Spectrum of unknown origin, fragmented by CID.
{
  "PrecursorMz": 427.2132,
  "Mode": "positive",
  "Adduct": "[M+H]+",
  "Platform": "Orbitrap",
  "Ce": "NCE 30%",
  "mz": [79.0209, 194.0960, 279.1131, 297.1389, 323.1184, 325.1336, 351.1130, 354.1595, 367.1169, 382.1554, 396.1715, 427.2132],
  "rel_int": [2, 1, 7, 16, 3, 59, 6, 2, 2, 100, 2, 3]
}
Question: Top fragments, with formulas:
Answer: 382.1554 C24H20N3O2+, 351.1130 C23H15N2O2+, 325.1336 C22H17N2O+, 297.1389 C21H17N2+
Question: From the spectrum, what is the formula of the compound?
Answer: C26H26N4O2
Question: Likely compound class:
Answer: Indoles and derivatives / Indolecarboxylic acids and derivatives
Question: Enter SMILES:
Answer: CNC(=O)c1ccc2c(C(=Nc3cccc(CN(C)C)c3)c3ccccc3)c(O)[nH]c2c1
Question: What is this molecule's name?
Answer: MEK inhibitor
